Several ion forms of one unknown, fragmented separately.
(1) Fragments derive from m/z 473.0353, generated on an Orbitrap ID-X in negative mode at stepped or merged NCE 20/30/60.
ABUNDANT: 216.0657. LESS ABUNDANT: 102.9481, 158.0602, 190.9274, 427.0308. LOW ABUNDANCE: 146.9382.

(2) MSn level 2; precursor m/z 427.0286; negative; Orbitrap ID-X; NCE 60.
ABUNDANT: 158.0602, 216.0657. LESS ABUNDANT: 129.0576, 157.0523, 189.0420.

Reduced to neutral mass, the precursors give 428.0371 from 473.0353 as [M+HCOO]-; 428.0359 from 427.0286 as [M-H]-.
Question: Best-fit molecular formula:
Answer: C20H17BrN2O4
Question: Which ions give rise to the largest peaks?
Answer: from the [M+HCOO]- precursor, 427.0308 C20H16BrN2O4-; 216.0657 C12H10NO3-
Question: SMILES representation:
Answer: COC(=O)c1cc(OCC(=O)Nc2ccc(Br)cc2)c2cc(C)ccc2n1
